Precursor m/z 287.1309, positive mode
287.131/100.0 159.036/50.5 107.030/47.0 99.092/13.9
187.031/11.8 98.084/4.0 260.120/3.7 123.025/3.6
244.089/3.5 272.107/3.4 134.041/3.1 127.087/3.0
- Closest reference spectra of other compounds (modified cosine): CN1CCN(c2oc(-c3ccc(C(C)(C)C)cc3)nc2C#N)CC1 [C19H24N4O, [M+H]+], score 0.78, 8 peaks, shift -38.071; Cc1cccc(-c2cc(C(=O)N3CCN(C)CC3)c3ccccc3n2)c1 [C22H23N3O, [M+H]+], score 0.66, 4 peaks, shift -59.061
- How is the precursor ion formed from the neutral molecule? [M+H]+
- Formula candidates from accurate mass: C15H15FN4O (+2.2 ppm), C13H20FN2O2P (-3.6 ppm), C16H24Cl2 (-6.6 ppm), C10H21F2N2O3P (-7.6 ppm); 32 CHNOPSFCl formulas within 10 ppm
- Candidate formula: C15H15FN4O
- Major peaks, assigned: 272.107 C14H13FN4O+; 260.120 C14H15FN3O+; 244.089 C13H11FN3O+; 187.031 C10H4FN2O+; 159.036 C9H4FN2+; 134.041 C8H5FN+; 99.092 C5H11N2+; 98.084 C5H10N2+
- Putative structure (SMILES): CN1CCN(c2oc(-c3ccc(F)cc3)nc2C#N)CC1
- Instrument: Bruker timsTOF Pro 2
- CE: 20/40/60 eV combined
- Collision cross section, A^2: 172.1
